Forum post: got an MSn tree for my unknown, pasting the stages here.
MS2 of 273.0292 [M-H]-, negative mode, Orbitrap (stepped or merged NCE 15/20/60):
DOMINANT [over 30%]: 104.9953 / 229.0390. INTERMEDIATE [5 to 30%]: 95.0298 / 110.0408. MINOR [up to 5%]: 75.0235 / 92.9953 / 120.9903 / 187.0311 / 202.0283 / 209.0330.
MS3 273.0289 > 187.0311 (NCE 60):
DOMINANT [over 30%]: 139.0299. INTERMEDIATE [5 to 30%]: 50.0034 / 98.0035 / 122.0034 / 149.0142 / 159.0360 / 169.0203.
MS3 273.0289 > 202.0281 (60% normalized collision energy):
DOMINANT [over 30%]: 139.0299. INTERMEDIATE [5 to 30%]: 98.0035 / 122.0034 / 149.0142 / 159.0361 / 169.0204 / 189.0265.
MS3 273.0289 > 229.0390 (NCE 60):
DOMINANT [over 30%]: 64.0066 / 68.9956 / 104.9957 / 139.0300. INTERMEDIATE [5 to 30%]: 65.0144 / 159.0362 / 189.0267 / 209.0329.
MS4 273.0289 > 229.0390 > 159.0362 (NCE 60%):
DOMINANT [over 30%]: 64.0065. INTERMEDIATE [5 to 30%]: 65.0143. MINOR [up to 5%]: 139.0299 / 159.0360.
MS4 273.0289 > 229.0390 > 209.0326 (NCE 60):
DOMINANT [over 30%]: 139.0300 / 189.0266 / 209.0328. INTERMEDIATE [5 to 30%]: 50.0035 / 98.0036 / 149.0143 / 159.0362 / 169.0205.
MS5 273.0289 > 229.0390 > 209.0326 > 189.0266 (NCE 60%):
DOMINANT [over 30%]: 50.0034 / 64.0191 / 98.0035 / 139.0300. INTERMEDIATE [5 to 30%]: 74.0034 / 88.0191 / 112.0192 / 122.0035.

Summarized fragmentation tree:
C11H5F4N2O2- -(CHF3O)-> C10H4FN2O-
C11H5F4N2O2- -(CO2)-> C10H5F4N2- -(CHF3)-> C9H4FN2-
C11H5F4N2O2- -(CO2)-> C10H5F4N2- -(FH)-> C10H4F3N2- -(FH)-> C10H3F2N2-
Q: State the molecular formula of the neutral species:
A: C11H6F4N2O2
Q: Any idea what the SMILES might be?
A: O=C(O)c1cnn(-c2ccccc2F)c1C(F)(F)F
